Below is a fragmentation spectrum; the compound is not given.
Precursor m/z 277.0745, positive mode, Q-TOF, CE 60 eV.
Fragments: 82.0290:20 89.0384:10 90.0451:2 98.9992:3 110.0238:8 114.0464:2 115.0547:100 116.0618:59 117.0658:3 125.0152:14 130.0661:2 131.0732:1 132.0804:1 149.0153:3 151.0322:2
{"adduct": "[M+H]+", "precursor_ion": "C14H14ClN2O2+", "formula": "C14H13ClN2O2", "rdbe": "9", "smiles": "Cc1cc(C(=O)NC2CC2c2cccc(Cl)c2)on1", "name": "N-[2-(3-chlorophenyl)cyclopropyl]-3-methyl-1,2-oxazole-5-carboxamide"}
